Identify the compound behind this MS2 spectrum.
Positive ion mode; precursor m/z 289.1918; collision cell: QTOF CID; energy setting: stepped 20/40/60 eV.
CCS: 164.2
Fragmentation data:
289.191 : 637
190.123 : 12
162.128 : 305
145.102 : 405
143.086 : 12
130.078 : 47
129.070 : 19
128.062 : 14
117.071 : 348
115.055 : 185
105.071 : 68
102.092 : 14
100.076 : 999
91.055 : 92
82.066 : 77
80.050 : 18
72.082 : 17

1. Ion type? [M+H]+
2. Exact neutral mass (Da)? 288.1838
3. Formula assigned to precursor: C17H25N2O2+
4. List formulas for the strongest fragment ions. 162.128 C11H16N+, 145.102 C11H13+, 117.071 C9H9+, 115.055 C9H7+, 100.076 C5H10NO+
5. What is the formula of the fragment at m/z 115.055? C9H7+
6. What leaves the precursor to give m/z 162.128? C6H9NO2
7. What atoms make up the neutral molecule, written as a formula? C17H24N2O2
8. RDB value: 7
9. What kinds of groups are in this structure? amide, secondary amine, benzene ring, morpholine
10. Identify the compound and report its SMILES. Cc1ccccc1C1(CNC(=O)C2NCCOC2C)CC1
